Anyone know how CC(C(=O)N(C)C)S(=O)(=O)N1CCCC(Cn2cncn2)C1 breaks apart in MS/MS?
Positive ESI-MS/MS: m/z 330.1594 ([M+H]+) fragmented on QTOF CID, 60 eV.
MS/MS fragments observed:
strong (>30%): 72.081 [C4H10N+]
medium (5-30%): 70.066 [C4H8N+] 72.045 [C3H6NO+] 98.097 [C6H12N+] 100.076 [C5H10NO+]
weak (<5%): 82.066 [C5H8N+] 96.081 [C6H10N+] 108.056 [C5H6N3+]
